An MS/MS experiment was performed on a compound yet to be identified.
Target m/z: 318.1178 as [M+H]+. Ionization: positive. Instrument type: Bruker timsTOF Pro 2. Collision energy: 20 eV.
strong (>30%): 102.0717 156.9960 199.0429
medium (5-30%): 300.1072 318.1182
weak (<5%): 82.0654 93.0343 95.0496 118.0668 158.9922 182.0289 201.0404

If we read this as [M+H]+, the neutral should be 318.1178 - 1.0073 = 317.1105 Da.
Accurate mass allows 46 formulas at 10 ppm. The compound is C14H20FNO4S (+2.6 ppm, 5 rings plus double bonds).
Assign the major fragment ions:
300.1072 C14H19FNO3S+, loss of water (H2O)
199.0429 C9H11O3S+, loss of C5H10FNO
118.0668 C5H9FNO+, loss of C9H12O3S
102.0717 C5H9FN+, loss of C9H12O4S
82.0654 C5H8N+, loss of C9H13FO4S
Top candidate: [(2S,4S)-4-fluoro-1-[4-(propan-2-yloxy)benzenesulfonyl]pyrrolidin-2-yl]methanol, C14H20FNO4S, SMILES O(c1ccc(S(=O)(=O)N2CC(F)CC2CO)cc1)C(C)C
